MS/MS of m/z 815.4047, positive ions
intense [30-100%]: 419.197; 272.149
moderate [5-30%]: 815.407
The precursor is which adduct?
[2M+Na]+
What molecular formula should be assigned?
C21H25FN6O
Instrument:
Bruker timsTOF Pro 2
CE:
20/40/60 eV combined
Collision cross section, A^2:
274.9
